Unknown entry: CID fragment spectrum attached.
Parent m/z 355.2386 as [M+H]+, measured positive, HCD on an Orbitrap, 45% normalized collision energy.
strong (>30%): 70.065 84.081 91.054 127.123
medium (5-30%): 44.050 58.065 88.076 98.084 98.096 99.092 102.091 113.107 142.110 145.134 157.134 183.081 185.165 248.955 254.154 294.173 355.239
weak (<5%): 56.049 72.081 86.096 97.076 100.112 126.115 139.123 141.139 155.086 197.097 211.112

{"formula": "C22H30N2O2", "rdbe": "9", "smiles": "OCCCN1CCN(CCCOc2ccccc2-c2ccccc2)CC1"}
